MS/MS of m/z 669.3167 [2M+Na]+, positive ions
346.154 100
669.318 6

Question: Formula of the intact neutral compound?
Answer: C19H21N3O2
Question: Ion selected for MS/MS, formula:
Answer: C38H42N6NaO4+
Question: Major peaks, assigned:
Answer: 346.154 C19H21N3NaO2+
Question: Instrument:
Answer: Bruker timsTOF Pro 2
Question: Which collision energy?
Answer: 20 eV
Question: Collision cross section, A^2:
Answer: 272.0
